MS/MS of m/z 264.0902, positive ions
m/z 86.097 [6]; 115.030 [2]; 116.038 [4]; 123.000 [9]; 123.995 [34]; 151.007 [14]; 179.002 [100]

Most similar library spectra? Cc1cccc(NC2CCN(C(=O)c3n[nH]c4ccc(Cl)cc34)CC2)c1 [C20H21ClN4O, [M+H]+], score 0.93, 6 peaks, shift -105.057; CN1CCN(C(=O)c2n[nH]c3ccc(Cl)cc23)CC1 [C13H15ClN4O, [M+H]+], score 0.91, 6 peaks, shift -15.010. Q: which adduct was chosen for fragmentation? [M+H]+. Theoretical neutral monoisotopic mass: 263.0825. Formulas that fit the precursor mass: C13H14ClN3O (+1.5 ppm), C6H11ClFN9 (+7.3 ppm), C8H14FN5O2S (-8.7 ppm); 23 CHNOPSFCl formulas within 10 ppm. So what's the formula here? C13H14ClN3O. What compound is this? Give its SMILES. c1cc(Cl)cc2c(C(=O)NC3(CC)CC3)n[nH]c12. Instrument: Bruker timsTOF Pro 2. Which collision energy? 40 eV. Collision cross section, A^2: 160.1.
